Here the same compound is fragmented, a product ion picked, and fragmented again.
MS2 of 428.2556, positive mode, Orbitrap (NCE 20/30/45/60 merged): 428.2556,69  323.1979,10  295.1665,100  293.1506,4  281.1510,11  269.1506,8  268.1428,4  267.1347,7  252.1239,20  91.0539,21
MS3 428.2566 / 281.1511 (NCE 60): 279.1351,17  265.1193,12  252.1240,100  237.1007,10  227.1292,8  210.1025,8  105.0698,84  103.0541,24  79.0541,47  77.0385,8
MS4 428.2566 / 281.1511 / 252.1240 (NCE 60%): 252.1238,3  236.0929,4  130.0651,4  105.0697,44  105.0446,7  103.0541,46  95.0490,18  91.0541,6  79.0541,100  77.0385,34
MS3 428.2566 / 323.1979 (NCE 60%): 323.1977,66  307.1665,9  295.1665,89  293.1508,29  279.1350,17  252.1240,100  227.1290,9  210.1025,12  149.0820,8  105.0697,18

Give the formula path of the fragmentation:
C25H30N7+, minus C10H13N gives C15H17N6+, minus CH3N gives C14H14N5+
C25H30N7+, minus C7H7N gives C18H23N6+
Adduct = [M+H]+
Formula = C25H29N7
Name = 6-(4-benzylpiperazin-1-yl)-N-(3,4-dimethylphenyl)-1-methyl-1H-pyrazolo[3,4-d]pyrimidin-4-amine
Smiles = Cc1ccc(Nc2nc(N3CCN(Cc4ccccc4)CC3)nc3c2cnn3C)cc1C
